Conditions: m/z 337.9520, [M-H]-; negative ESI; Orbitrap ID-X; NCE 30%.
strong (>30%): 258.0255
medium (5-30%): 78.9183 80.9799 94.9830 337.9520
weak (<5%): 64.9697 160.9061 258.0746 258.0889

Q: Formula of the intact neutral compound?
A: C10H14BrNO3S2
Q: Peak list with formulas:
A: 258.0255 C10H12NO3S2-, 80.9799 C4HS-, 78.9183 Br-
Q: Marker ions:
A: 78.9183 = bromide
Q: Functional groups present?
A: sulfonamide, thiophene, aryl bromide
Q: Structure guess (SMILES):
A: O1CCC(CNS(=O)(=O)c2ccc(Br)s2)CC1
